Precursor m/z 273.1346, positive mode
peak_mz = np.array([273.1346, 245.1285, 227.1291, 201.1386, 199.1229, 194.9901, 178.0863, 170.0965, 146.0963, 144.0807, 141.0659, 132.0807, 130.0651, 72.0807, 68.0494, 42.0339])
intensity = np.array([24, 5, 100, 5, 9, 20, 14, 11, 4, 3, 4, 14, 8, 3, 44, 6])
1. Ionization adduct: [M+H]+
2. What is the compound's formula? C14H16N4O2
3. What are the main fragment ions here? 227.1291 C13H15N4+; 178.0863 C10H12NO2+; 146.0963 C10H12N+; 132.0807 C9H10N+; 130.0651 C9H8N+; 72.0807 C4H10N+; 68.0494 C4H6N+; 42.0339 C2H4N+
4. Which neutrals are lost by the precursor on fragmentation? CH2O2 (formic acid (or H2O + CO)) to 227.1291
5. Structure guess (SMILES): Cn1cc(CN2Cc3ccccc3CC2C(=O)O)nn1
6. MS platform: Orbitrap ID-X
7. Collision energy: 20% (normalized)
